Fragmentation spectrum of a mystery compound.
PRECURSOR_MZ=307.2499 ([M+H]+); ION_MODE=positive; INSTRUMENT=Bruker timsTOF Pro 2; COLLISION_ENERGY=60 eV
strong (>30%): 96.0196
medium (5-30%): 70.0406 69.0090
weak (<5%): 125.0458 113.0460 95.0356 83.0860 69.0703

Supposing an [M+H]+ ion, M works out to 307.2499 - 1.0073 = 306.2426 Da.
Mass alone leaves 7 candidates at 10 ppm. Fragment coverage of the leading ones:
C17H30N4O +2.2 ppm, 100%
C15H35N2O2P -3.2 ppm, 95%
C16H35ClN2O -3.8 ppm, 85%
Fragments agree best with C17H30N4O, which has 5 rings plus double bonds and a +2.2 ppm error.
Going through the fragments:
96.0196 C3H2N3O+, loss of C14H29N
70.0406 C2H4N3+, loss of C15H27NO
Annotation: CCCC1(CCC)CCCN1C(=O)c1ncn(C(C)(C)C)n1, C17H30N4O
